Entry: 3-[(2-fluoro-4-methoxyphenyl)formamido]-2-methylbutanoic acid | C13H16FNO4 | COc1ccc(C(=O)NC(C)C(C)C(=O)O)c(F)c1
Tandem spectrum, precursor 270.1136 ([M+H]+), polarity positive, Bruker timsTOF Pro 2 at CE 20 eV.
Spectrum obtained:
83.0494[2%] [C5H7O+]
153.0351[100%] [C8H6FO2+]
196.0774[13%] [C10H11FNO2+]
252.1031[11%] [C13H15FNO3+]
